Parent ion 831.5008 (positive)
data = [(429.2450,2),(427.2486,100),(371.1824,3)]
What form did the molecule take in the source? [2M+Na]+
Predicted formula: C25H32N4O
Fragment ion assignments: 371.1824 C21H24N4NaO+
Structural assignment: c1cncc(CN(Cc2ccccc2C)C(=O)c2cc(C(C)C)n(C(C)(C)C)n2)c1
Compound: 1-tert-butyl-N-[(2-methylphenyl)methyl]-5-(propan-2-yl)-N-[(pyridin-3-yl)methyl]-1H-pyrazole-3-carboxamide
Which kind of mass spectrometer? Bruker timsTOF Pro 2
Which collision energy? stepped 20/40/60 eV
CCS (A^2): 288.8
